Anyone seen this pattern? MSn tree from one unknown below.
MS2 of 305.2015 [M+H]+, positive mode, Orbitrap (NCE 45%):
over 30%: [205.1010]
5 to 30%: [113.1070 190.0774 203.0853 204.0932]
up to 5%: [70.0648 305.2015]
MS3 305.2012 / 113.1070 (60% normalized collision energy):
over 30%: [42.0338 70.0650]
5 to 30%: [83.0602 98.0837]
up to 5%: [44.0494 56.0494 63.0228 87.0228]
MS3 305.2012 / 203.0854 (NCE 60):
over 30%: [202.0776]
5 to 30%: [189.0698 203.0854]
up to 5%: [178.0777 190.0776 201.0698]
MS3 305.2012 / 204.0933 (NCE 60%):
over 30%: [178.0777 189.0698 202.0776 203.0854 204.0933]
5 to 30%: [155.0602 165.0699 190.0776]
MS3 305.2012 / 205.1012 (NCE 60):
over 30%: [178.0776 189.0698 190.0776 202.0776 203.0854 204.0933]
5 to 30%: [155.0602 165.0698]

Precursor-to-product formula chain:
C21H25N2+, minus C15H12 gives C6H13N2+
C21H25N2+, minus C5H14N2 gives C16H11+
C21H25N2+, minus C5H13N2 gives C16H12+
C21H25N2+, minus C5H12N2 gives C16H13+
What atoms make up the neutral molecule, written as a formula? C21H24N2. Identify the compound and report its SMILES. CN1CCN(CC2c3ccccc3C=Cc3ccccc32)CC1.
